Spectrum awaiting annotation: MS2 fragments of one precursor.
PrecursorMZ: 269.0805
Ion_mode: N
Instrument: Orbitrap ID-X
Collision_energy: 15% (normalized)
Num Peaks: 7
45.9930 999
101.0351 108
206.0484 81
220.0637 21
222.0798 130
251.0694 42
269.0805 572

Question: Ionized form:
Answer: [M-H]-
Question: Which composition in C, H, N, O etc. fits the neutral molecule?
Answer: C11H15ClN4O2
Question: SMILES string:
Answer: CCN(Cc1ccc(Cl)nc1)C(=C[N+](=O)[O-])NC
Question: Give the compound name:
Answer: Nitenpyram
